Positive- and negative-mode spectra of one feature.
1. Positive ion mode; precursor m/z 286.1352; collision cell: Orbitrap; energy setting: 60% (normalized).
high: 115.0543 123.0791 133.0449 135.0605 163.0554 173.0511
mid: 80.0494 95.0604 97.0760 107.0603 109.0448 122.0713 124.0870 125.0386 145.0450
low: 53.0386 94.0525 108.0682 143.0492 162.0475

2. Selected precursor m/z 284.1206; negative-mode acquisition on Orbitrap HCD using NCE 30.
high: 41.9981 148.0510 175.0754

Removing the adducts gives 285.1279 from 286.1352 as [M+H]+; 285.1279 from 284.1206 as [M-H]-.
formula: C16H16FN3O
fragments: from the [M-H]- precursor, 175.0754 C9H9N3O-, 148.0510 C7H6N3O-, 41.9981 CNO-
smiles: Cc1cc(CNC(=O)C2CC2c2ccc(F)cc2)ncn1
